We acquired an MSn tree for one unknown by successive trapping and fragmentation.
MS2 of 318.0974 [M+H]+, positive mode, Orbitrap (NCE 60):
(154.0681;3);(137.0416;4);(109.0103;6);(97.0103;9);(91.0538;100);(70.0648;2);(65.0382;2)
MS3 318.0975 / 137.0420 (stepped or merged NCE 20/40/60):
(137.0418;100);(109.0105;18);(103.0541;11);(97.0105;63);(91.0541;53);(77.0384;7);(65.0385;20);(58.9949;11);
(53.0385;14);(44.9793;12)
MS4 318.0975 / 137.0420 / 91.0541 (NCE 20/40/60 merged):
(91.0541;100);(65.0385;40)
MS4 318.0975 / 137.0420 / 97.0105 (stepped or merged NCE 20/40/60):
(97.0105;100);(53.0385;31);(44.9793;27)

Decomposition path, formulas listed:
C17H20NOS2+, minus C9H11NOS gives C8H9S+, minus CH2S gives C7H7+
C17H20NOS2+, minus C9H11NOS gives C8H9S+, minus C3H4 gives C5H5S+
Provide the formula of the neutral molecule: C17H19NOS2. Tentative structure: O=C(CSCc1ccccc1)NCC1(c2ccsc2)CC1. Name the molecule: 2-(benzylsulfanyl)-N-{[1-(thiophen-3-yl)cyclopropyl]methyl}acetamide.
